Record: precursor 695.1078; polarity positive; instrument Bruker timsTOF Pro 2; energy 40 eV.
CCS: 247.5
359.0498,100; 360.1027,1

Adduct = [2M+Na]+
Formula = C15H16N2O3S2
